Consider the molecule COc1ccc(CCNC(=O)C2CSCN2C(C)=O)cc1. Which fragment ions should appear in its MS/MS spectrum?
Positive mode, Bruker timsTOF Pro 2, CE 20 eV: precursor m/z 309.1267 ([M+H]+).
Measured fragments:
88.0225|54
130.0328|100
135.0812|14
152.1081|10
158.0276|83
164.1079|5
250.0903|21
267.1167|61
309.1273|3
